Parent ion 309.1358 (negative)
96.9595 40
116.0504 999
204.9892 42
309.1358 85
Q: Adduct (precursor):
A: [M-H]-
Q: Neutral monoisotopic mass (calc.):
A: 310.1430
Q: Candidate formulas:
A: C17H18N4O2 (+0.3 ppm), C9H20ClFN8O (-0.6 ppm), C9H19F5N4O2 (+0.8 ppm), C10H18N10S (-1.9 ppm); 16 CHNOPSFCl formulas within 5 ppm
Q: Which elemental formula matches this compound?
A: C17H18N4O2
Q: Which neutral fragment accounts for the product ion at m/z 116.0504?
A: C9H11N3O2
Q: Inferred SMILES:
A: [nH]1ccc2cc(C(=O)Nc3cnn(CC4CCCO4)c3)ccc12
Q: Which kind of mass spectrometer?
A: Orbitrap ID-X
Q: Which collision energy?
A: NCE 45
